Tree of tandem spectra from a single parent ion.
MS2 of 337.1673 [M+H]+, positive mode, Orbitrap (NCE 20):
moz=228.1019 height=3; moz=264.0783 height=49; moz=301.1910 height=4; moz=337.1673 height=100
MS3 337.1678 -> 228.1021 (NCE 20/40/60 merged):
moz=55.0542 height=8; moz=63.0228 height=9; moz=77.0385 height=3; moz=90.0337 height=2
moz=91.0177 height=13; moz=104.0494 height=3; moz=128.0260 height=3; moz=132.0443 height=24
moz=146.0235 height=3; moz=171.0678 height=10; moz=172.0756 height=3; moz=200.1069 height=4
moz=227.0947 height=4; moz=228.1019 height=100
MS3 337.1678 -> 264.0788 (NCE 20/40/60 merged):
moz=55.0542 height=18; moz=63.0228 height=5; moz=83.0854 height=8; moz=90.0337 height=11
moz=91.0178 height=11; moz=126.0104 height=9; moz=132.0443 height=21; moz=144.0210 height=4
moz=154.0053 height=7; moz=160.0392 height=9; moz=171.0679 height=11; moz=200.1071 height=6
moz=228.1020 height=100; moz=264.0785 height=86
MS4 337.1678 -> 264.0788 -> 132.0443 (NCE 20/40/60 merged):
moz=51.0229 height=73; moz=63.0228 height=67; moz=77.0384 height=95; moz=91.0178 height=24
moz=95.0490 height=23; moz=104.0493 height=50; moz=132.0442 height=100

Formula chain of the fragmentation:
C18H26ClN2O2+ -(C4H12ClN)-> C14H14NO2+
C18H26ClN2O2+ -(C4H11N)-> C14H15ClNO2+ -(C6H9ClO)-> C8H6NO+
Q: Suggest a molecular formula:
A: C18H25ClN2O2
Q: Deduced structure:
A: CC(C)CNC(=O)c1ccc(Cl)c(NC(=O)CC2CCCC2)c1
